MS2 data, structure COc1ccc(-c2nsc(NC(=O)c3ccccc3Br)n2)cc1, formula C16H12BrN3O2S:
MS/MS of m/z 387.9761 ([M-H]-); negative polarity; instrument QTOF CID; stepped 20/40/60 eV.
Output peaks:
78.9196 → 38 "Br-",
222.9516 → 100,
372.9524 → 8 "C15H8BrN3O2S-",
387.9765 → 88 "C16H11BrN3O2S-"
